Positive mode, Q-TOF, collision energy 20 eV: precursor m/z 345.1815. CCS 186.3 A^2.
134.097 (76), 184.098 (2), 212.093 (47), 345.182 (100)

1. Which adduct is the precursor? [M+H]+
2. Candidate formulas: C10H26FN6O4P (+1.5 ppm), C12H21F5N6 (-1.6 ppm), C19H24N2O4 (+1.8 ppm), C14H30FO6P (-6.3 ppm); 52 CHNOPSFCl formulas within 10 ppm
3. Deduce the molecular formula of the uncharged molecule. C19H24N2O4
4. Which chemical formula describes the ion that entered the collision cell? C19H25N2O4+
5. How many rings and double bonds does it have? 9
6. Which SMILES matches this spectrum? Cc1cccc(N2CC(C(=O)N3CCC(C(=O)O)CC3)CC2=O)c1C
7. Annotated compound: 1-[1-(2,3-dimethylphenyl)-5-oxopyrrolidine-3-carbonyl]piperidine-4-carboxylic acid
